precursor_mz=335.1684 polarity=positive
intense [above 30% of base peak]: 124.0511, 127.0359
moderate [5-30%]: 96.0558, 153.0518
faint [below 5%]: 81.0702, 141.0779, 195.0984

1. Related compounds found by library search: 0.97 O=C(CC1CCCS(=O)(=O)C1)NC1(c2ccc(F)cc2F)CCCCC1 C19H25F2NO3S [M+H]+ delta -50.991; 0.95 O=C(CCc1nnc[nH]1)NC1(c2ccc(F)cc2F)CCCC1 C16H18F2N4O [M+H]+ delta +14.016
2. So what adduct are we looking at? [M+H]+
3. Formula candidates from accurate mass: C19H24ClFN2 (-0.2 ppm), C16H27FO4S (-0.9 ppm), C17H20F2N4O (+1.8 ppm), C10H17F3N10 (+6.4 ppm); 39 CHNOPSFCl formulas within 10 ppm
4. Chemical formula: C17H20F2N4O
5. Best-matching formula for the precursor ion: C17H21F2N4O+
6. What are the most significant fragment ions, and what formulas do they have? 127.0359 C7H5F2+, 124.0511 C5H6N3O+, 96.0558 C4H6N3+
7. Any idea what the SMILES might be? O=C(CCc1nnc[nH]1)NC1(c2ccc(F)cc2F)CCCCC1
8. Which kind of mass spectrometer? Bruker timsTOF Pro 2
9. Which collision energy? 40 eV
10. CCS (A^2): 178.9
